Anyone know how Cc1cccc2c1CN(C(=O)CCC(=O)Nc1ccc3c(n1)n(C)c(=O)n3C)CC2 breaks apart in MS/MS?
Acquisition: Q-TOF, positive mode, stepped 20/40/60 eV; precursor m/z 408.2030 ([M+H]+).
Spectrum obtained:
91.055 (3) (C7H7+), 116.063 (2) (C9H8+), 119.087 (2) (C9H11+), 131.087 (18) (C10H11+), 148.113 (10) (C10H14N+), 156.082 (3) (C11H10N+), 162.067 (2) (C8H8N3O+), 174.093 (4) (C11H12NO+), 184.113 (3) (C13H14N+), 185.100 (2), 202.124 (4) (C13H16NO+), 212.108 (9) (C14H14NO+), 213.103 (2) (C13H13N2O+), 215.094 (3) (C11H11N4O+), 230.119 (100) (C14H16NO2+), 261.099 (6) (C12H13N4O3+)
CCS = 207.1
